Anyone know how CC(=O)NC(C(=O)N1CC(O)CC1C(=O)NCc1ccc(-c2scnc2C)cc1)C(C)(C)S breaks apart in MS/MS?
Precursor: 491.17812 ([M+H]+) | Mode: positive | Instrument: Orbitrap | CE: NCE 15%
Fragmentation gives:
188.05313 4 C11H10NS+ / 318.12723 100 C16H20N3O2S+ / 319.12994 6 / 320.12598 2
